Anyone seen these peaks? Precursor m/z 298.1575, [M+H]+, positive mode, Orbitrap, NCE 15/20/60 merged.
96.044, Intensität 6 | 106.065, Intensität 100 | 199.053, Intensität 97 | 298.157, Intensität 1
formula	C14H23N3O2S
fragments	199.053 C8H11N2O2S+; 106.065 C7H8N+
smiles	CC1CCN(S(=O)(=O)N(C)C(C)c2ccccn2)CC1
